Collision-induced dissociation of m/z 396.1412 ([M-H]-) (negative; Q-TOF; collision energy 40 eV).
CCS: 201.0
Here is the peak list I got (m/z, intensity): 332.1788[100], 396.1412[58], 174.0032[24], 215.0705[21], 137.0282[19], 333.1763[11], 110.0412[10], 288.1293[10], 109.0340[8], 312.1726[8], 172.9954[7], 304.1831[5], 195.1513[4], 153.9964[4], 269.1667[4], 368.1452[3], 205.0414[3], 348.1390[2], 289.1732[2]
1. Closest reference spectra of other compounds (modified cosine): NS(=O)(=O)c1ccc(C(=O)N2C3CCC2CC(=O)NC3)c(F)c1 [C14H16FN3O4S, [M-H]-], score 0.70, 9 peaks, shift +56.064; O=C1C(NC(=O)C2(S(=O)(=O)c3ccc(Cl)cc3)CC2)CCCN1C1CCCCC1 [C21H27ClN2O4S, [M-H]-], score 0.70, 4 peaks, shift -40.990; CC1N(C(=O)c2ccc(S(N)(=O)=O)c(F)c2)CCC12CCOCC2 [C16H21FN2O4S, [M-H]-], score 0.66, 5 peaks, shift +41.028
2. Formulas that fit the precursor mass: C26H20FNO2 (+1.7 ppm), C11H24N7O7P (+2.5 ppm), C18H24FN3O4S (+3.3 ppm), C20H25F2NO3S (-9.7 ppm); 116 CHNOPSFCl formulas within 10 ppm
3. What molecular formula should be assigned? C18H24FN3O4S
4. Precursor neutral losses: CO (carbon monoxide) to 368.1452
5. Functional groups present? amide, lactam, sulfonamide, benzene ring, piperazine, aryl fluoride
6. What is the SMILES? NS(=O)(=O)c1ccc(C(=O)N2CCNC(=O)C2CC2CCCCC2)c(F)c1
